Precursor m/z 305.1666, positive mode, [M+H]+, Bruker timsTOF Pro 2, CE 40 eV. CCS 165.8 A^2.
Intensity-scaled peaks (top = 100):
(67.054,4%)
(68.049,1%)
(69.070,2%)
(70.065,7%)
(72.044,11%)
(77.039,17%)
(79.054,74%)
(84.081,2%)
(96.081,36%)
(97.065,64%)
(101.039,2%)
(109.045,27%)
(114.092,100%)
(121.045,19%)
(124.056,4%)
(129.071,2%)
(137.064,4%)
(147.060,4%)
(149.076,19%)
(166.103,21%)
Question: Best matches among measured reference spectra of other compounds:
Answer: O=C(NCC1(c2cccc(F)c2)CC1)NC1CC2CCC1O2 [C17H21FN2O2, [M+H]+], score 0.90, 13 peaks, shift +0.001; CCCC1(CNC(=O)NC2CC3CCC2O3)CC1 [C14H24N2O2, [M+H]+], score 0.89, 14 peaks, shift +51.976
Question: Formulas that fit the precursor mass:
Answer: C19H25ClO (-0.2 ppm), C17H21FN2O2 (+2.0 ppm), C14H25FN2O2S (-9.1 ppm); 23 CHNOPSFCl formulas within 10 ppm
Question: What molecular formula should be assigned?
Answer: C17H21FN2O2
Question: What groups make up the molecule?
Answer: urea, benzene ring, aryl fluoride
Question: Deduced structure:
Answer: c1(C2(CNC(=O)NC3CC4CCC3O4)CC2)ccc(F)cc1
